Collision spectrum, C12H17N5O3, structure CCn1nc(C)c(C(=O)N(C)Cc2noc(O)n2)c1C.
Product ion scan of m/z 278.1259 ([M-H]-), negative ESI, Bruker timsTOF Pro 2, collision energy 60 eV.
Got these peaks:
peak_mz 94.0534; intensity 0.13; id C5H6N2-
peak_mz 95.0605; intensity 0.52; id C5H7N2-
peak_mz 109.0388; intensity 0.05
peak_mz 123.0917; intensity 1.00; id C7H11N2-
